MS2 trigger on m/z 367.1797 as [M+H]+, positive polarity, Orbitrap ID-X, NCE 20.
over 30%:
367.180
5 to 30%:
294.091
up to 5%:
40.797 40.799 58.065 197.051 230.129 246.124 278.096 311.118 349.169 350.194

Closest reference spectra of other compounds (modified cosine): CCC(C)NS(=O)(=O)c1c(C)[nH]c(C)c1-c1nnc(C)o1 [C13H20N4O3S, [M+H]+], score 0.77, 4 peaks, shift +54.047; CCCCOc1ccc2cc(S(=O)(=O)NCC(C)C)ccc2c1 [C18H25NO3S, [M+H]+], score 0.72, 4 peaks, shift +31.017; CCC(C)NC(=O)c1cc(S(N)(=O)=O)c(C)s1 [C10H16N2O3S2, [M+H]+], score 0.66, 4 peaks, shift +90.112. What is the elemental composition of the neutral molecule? C17H26N4O3S. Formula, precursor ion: C17H27N4O3S+. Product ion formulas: 294.091 C13H16N3O3S+. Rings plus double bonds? 7. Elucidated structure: CCn1c(C)c(-c2nc(C3CC3)no2)c(S(=O)(=O)NCC(C)C)c1C. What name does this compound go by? 4-(3-CYCLOPROPYL-1,2,4-OXADIAZOL-5-YL)-1-ETHYL-2,5-DIMETHYL-N-(2-METHYLPROPYL)-1H-PYRROLE-3-SULFONAMIDE.
